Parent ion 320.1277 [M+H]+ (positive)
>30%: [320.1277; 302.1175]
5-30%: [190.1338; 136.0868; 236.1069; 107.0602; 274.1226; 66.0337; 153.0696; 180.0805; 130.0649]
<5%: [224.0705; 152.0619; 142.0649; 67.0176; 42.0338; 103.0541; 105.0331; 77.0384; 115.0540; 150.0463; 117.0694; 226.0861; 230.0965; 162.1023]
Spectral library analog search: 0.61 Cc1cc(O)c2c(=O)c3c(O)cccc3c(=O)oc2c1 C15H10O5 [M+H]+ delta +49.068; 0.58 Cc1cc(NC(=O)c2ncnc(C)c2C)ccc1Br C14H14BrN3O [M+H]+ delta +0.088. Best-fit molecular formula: C20H17NO3. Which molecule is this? 3-acetyl-4-hydroxy-5-methyl-1,6-diphenyl-2(1H)-pyridinone. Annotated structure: O=c1c(C(C)=O)c(O)c(C)c(-c2ccccc2)n1-c1ccccc1. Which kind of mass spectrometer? Orbitrap ID-X, MSn scans merged into one pseudo-MS2. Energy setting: stepped or merged NCE 20/30/40/45/60.
